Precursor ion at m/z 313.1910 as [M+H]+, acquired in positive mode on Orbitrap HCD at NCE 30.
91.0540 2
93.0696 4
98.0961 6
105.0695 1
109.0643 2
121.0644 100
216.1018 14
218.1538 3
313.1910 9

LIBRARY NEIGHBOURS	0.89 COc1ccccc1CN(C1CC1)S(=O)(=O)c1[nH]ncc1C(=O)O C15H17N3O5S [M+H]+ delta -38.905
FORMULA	C19H24N2O2
FRAGMENTS	216.1018 C13H14NO2+, 121.0644 C8H9O+, 98.0961 C6H12N+
RDBE	9
SMILES	COc1ccccc1CN1CCCC(COc2ccncc2)C1
